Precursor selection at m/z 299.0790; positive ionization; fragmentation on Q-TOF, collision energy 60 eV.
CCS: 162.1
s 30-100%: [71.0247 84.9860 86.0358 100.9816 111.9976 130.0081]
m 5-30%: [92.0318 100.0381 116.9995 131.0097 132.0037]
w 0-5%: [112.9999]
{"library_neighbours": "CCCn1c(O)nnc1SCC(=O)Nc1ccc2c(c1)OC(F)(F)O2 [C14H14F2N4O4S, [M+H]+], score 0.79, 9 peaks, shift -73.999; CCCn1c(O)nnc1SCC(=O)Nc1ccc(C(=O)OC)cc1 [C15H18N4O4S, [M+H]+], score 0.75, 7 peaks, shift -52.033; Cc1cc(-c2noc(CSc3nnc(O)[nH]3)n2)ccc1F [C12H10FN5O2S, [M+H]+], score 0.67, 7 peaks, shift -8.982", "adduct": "[M+H]+", "candidate_formulas": "C9H13F3N4O2S (+2.0 ppm), C16H14ClF3 (-6.3 ppm), C15H11FN4S (+9.7 ppm); 51 CHNOPSFCl formulas within 10 ppm", "formula": "C9H13F3N4O2S", "precursor_ion": "C9H14F3N4O2S+", "smiles": "CCCn1c(SCC(=O)NCC(F)(F)F)n[nH]c1=O"}
